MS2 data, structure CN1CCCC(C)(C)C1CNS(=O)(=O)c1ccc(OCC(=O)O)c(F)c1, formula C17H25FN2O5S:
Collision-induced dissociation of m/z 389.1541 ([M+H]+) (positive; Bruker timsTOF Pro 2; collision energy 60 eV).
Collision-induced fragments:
High (30-100%):
126.1282; 127.0195; 123.0246; 169.0304
Mid (5-30%):
197.0362; 95.0296; 110.0968; 232.9924; 111.1045; 185.0253; 96.0815; 98.0969; 151.0194; 141.0348; 140.1439; 99.0244
